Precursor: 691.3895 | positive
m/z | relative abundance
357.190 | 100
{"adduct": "[2M+Na]+", "formula": "C17H26N4O3", "fragments": "357.190 C17H26N4NaO3+", "instrument": "Bruker timsTOF Pro 2", "collision_energy": "60 eV", "ccs": "273.4"}
